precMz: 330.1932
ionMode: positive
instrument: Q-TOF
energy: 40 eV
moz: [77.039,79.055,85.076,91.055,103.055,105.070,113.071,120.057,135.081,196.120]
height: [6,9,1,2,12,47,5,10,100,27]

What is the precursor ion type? [M+H]+. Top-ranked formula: C17H23N5O2. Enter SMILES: COc1cccc(C(C)N2CCN(C(=O)c3cnnn3C)CC2)c1.
